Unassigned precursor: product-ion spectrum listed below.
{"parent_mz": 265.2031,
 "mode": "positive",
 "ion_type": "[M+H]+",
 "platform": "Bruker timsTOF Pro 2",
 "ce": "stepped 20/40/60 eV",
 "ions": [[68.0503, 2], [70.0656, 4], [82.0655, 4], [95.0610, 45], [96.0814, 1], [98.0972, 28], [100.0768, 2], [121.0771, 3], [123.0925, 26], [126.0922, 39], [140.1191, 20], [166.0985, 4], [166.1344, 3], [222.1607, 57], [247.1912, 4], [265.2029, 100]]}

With [M+H]+ as the ion type, we get M = 265.2031 - 1.0073 = 264.1958.
A 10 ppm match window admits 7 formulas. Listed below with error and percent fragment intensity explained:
C11H25FN4O2 -1.3 ppm, 37%
C14H24N4O +3.1 ppm, 100%
C12H29N2O2P -3.2 ppm, 47%
C13H29ClN2O -3.9 ppm, 25%
C7H21FN10 +8.9 ppm, 67%
Anyone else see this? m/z 247.1912 fits C14H23N4+ from C14H24N4O but nothing from C7H21FN10.
The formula C14H24N4O best accounts for the observed fragments, at +3.1 ppm and RDBE 5.
How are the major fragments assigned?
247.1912 C14H23N4+, loss of water (H2O)
222.1607 C12H20N3O+, loss of C2H5N
140.1191 C7H14N3+, loss of C7H11NO
126.0922 C7H12NO+, loss of C7H13N3
123.0925 C7H11N2+, loss of C7H14N2O
98.0972 C6H12N+, loss of C8H13N3O
95.0610 C5H7N2+, loss of C9H18N2O
82.0655 C5H8N+, loss of C9H17N3O
70.0656 C4H8N+, loss of C10H17N3O
Formula C14H24N4O - structure Cc1[nH]ncc1CCCNC(=O)C1CCCNC1C.
